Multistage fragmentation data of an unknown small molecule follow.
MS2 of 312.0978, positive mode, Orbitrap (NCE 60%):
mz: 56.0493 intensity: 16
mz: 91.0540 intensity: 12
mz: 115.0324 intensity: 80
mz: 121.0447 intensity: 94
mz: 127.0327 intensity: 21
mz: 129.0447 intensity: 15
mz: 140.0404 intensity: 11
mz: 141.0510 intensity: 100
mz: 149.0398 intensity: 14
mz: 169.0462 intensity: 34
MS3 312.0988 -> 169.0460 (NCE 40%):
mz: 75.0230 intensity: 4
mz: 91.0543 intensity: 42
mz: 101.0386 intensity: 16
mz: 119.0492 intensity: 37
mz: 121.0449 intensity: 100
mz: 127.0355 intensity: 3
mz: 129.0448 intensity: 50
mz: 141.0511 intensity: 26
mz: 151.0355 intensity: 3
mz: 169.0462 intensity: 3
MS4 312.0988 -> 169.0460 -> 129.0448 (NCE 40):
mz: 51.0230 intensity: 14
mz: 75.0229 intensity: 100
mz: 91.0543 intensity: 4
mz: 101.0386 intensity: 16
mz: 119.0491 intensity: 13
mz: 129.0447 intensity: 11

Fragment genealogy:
C14H16F2N3OS+ -(C5H9N3S)-> C9H7F2O+
1. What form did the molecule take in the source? [M+H]+
2. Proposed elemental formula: C14H15F2N3OS
3. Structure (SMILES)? NCCc1c[nH]c(=S)n1C1COc2c(F)cc(F)cc2C1
4. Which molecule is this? Etamicastat
